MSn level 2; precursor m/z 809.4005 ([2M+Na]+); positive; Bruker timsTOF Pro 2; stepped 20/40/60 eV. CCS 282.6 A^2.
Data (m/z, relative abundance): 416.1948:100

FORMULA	C23H27N3O3
